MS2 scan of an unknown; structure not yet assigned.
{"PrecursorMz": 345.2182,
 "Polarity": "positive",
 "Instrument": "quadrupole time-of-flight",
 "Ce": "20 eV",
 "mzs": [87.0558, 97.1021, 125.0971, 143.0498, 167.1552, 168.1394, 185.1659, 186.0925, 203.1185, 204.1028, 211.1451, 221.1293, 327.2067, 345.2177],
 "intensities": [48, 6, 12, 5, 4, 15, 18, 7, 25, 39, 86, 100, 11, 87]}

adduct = [M+H]+
neutral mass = 344.2100
fragments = 221.1293 C12H17N2O2+; 211.1451 C11H19N2O2+; 204.1028 C12H14NO2+; 203.1185 C12H15N2O+; 185.1659 C10H21N2O+; 168.1394 C10H18NO+; 125.0971 C8H13O+; 87.0558 C3H7N2O+
formula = C20H28N2O3
rdbe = 8
groups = amide; alcohol; benzene ring
name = 2-cyclohexyl-N-{2-[(2-hydroxy-2,3-dihydro-1H-inden-2-yl)formamido]ethyl}acetamide
smiles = O=C(CC1CCCCC1)NCCNC(=O)C1(O)Cc2ccccc2C1
